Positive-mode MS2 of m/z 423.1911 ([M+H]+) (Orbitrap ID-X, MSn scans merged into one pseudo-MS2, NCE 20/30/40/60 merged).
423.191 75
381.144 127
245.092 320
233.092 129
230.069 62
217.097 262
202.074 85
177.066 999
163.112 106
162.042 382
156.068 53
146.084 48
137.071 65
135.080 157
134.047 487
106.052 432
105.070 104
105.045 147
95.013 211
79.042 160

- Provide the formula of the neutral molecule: C24H26N2O5
- What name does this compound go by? N-(3-{[(2-isopropyl-5-methylphenoxy)acetyl]amino}-4-methoxyphenyl)-2-furamide
- Tentative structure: COc1ccc(NC(=O)c2ccco2)cc1NC(=O)COc1cc(C)ccc1C(C)C
